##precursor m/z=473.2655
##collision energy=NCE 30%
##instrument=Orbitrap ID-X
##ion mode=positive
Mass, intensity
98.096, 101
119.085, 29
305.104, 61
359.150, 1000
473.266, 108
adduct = [M+H]+
fragments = 359.150 C21H19N4O2+, 305.104 C17H13N4O2+, 98.096 C6H12N+
formula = C27H32N6O2
rdbe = 15
groups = amide, methoxy, primary amine, benzene ring, pyridine, piperidine, imidazole
smiles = COc1cc(C(=O)N2CC(N)CCC2C)cc2nc(-c3cc4cccnc4n3CC3CC3)n(C)c12
